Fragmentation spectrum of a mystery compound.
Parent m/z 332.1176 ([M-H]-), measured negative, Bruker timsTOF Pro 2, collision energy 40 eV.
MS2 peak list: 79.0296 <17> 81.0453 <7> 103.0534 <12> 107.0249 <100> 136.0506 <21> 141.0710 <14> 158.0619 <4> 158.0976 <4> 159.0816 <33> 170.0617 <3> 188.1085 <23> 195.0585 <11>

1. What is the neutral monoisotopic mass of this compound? 333.1244
2. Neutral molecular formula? C17H20ClN3O2
3. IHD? 9
4. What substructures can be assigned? amide; benzene ring; imidazole; aryl chloride
5. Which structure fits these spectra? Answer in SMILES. O=C(Cc1ncc[nH]1)NCC1(c2ccccc2Cl)CCOCC1
